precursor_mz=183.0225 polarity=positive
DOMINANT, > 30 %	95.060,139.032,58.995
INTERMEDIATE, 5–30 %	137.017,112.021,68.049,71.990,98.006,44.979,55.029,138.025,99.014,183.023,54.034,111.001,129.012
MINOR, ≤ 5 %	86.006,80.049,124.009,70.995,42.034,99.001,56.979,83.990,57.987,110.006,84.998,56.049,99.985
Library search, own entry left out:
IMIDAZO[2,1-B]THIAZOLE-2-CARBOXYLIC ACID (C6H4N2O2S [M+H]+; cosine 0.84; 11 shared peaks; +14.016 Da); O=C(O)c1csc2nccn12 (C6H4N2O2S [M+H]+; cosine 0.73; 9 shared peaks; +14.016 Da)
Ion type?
[M+H]+
Neutral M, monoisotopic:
182.0150
Which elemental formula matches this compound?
C7H6N2O2S
Precursor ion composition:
C7H7N2O2S+
Formula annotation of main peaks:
139.032 C6H7N2S+; 138.025 C6H6N2S+; 137.017 C6H5N2S+; 124.009 C5H4N2S+
Structural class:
Imidazothiazoles
Proposed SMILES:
Cc1nc2sccn2c1C(=O)O
MS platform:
Orbitrap ID-X
Energy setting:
NCE 60
